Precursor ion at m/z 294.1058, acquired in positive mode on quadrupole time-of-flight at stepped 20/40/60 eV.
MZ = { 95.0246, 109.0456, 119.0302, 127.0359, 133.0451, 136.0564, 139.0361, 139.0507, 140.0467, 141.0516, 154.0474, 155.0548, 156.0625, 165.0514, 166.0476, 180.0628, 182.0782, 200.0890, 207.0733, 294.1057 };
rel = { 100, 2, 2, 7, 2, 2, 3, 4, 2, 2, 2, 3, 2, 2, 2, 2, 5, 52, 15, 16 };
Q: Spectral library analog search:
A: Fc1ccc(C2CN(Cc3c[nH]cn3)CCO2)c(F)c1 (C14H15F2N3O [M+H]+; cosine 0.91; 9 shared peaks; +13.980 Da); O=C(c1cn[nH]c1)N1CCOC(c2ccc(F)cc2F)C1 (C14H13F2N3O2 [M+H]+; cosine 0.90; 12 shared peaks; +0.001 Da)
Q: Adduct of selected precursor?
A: [M+H]+
Q: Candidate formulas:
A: C13H18ClF2NO2 (-3.0 ppm), C14H13F2N3O2 (+3.2 ppm), C17H12FN3O (+7.1 ppm), C9H13F6N3O (+7.6 ppm); 32 CHNOPSFCl formulas within 10 ppm
Q: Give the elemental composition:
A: C14H13F2N3O2
Q: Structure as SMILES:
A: O=C(c1cn[nH]c1)N1CCOC(c2ccc(F)c(F)c2)C1
